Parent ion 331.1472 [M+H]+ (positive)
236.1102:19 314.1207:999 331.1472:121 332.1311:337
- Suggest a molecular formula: C18H22N2O2S
- MS2 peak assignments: 314.1207 C18H20NO2S+
- What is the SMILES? CC(C)(C)C1CCc2c(sc3c2C(=O)NC(c2ccco2)N3)C1
- Annotated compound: 7-tert-butyl-2-(furan-2-yl)-1,2,5,6,7,8-hexahydro[1]benzothieno[2,3-d]pyrimidin-4-ol
- MS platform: Orbitrap ID-X
- Which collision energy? NCE 20
